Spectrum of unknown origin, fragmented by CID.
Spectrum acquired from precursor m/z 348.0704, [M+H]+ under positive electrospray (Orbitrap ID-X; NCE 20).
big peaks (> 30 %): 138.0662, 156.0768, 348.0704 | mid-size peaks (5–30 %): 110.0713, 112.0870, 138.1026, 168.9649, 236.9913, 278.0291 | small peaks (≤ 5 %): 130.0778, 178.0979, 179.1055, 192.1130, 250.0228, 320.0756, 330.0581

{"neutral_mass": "347.0633", "precursor_ion": "C16H19BrN3O+", "fragments": "278.0291 C12H13BrN3+, 138.0662 C6H8N3O+, 110.0713 C5H8N3+", "formula": "C16H18BrN3O", "rdbe": "9", "groups": "amide, benzene ring, pyrazole, aryl bromide", "smiles": "CN(C(=O)C1(Cc2ccccc2Br)CC1)c1ccn(C)n1"}
